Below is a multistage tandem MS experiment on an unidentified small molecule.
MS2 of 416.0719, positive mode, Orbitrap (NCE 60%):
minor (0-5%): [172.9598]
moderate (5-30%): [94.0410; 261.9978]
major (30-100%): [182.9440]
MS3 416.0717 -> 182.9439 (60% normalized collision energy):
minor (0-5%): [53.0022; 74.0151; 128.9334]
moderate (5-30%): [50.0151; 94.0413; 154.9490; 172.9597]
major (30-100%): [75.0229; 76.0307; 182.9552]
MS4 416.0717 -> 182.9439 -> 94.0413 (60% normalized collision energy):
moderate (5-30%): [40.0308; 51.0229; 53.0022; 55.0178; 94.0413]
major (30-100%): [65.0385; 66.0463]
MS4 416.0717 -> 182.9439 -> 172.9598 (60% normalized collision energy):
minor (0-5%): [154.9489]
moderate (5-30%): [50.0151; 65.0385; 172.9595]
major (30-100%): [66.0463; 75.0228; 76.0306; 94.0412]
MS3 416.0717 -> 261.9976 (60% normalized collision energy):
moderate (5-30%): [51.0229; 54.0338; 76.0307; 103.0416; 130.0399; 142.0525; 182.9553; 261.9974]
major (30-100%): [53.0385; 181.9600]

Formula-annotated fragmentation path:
C18H19BrN5O2+ -(C11H15N5O)-> C7H4BrO+
C18H19BrN5O2+ -(C7H10N2O2)-> C11H9BrN3+
1. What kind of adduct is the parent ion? [M+H]+
2. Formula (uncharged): C18H18BrN5O2
3. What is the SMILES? CCCc1cc(=O)nc(-n2nc(C)cc2NC(=O)c2ccccc2Br)[nH]1
